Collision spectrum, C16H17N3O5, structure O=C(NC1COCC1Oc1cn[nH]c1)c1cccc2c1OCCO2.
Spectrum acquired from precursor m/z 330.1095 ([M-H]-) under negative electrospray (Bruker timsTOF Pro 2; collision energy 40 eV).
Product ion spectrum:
82.0176:100[C3H2N2O-] 109.0298:31[C6H5O2-] 220.0616:17[C11H10NO4-] 178.0508:14[C9H8NO3-] 152.0347:14[C7H6NO3-] 135.0445:14[C8H7O2-] 194.0472:8[C9H8NO4-] 160.0395:7[C9H6NO2-] 134.0240:7[C7H4NO2-] 192.0659:7[C10H10NO3-] 202.0489:6 246.0784:6[C13H12NO4-]
Collision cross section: 173.9
